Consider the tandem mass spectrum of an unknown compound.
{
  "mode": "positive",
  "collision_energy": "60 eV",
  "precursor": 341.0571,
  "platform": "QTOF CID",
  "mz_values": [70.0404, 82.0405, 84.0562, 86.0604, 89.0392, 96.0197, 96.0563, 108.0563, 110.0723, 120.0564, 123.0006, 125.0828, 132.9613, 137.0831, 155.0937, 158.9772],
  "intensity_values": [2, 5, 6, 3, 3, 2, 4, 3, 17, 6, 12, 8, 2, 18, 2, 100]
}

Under [M+H]+, neutral M equals 341.0571 - 1.0073 = 340.0498 Da.
10 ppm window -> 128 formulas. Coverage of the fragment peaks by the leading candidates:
C9H11ClF2N6O4 0.0 ppm, 100%
C11H17ClN2O6S +0.7 ppm, 100%
C10H17N2O7PS +1.2 ppm, 100%
C14H14Cl2N4O2 +1.3 ppm, 100%
C13H14ClN4O3P +1.8 ppm, 100%
Equally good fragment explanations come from C14H14Cl2N4O2 and C9H11ClF2N6O4. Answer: C14H14Cl2N4O2, with +1.3 ppm error and RDBE 9.
Taking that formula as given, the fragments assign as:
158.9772 C7H5Cl2+, loss of C7H10N4O2
137.0831 C6H9N4+, loss of C8H6Cl2O2
125.0828 C5H9N4+, loss of C9H6Cl2O2
123.0006 C7H4Cl+, loss of C7H11ClN4O2
120.0564 C6H6N3+, loss of C8H9Cl2NO2
110.0723 C5H8N3+, loss of C9H7Cl2NO2
84.0562 C3H6N3+, loss of C11H9Cl2NO2
Substructure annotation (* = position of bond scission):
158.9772 *Cc1cc(Cl)ccc1Cl
84.0562 *C(*)c1ncn[nH]1
Top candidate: 2-(2,5-dichlorophenyl)-N-[(2R,3S)-2-(1H-1,2,4-triazol-5-yl)oxolan-3-yl]acetamide, C14H14Cl2N4O2, SMILES O=C(Cc1cc(Cl)ccc1Cl)NC1CCOC1c1ncn[nH]1
